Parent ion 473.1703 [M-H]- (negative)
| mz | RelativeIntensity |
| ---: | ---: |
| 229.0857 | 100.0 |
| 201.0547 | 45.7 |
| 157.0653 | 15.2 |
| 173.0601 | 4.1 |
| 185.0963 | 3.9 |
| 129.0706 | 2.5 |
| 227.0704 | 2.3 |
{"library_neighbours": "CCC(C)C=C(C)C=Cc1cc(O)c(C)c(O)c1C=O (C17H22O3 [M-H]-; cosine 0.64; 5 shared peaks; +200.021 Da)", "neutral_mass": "474.1791", "formula": "C27H26N2O6", "class": "Carboxylic acids and derivatives", "groups": "carboxylic acid, amide, benzene ring, indole", "smiles": "Cc1c(OCC(=O)NC(Cc2c[nH]c3ccccc23)C(=O)O)ccc2c3c(c(=O)oc12)CCCC3", "name": "EiM07-17243", "instrument": "Orbitrap ID-X, MSn scans merged into one pseudo-MS2", "collision_energy": "stepped or merged NCE 20/30/40/60"}
